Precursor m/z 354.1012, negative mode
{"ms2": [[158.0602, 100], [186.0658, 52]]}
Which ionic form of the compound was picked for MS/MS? [M+Cl]-. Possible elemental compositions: C9H15F2N9O2 (+0.4 ppm), C19H17N3O2 (-0.9 ppm), C8H22FN5O5S (-2.4 ppm), C13H22ClF4NO (-2.5 ppm); 21 CHNOPSFCl formulas within 5 ppm. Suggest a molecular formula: C19H17N3O2. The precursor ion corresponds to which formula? C19H17ClN3O2-. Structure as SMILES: O=C(CCc1ccccc1)NN=Cc1ccc2cccc(O)c2n1. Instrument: Orbitrap ID-X. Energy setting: 60% (normalized).
